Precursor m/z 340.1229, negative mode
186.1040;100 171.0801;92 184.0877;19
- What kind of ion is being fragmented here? [M-H]-
- Give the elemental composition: C17H19N5OS
- What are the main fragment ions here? 186.1040 C11H12N3-; 184.0877 C11H10N3-
- Structure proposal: Cc1csc(CNC(=O)Nc2cc(-c3ccccc3C)nn2C)n1
- Identify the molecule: 3-[(4-methyl-1,3-thiazol-2-yl)methyl]-1-[1-methyl-3-(2-methylphenyl)-1H-pyrazol-5-yl]urea
- Instrument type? Bruker timsTOF Pro 2
- Which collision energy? 40 eV
- Collision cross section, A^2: 203.4
